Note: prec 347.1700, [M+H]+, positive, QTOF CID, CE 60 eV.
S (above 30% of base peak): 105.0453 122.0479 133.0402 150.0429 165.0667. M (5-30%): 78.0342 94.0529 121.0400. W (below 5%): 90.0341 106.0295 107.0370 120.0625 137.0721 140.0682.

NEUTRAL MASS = 346.1617
FRAGMENTS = 165.0667 C8H9N2O2+, 150.0429 C7H6N2O2+, 122.0479 C6H6N2O+
FORMULA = C15H21F3N4O2
SMILES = COc1ccc(NC(=O)N2CCN(C(C)C(F)(F)F)CC2)c(C)n1
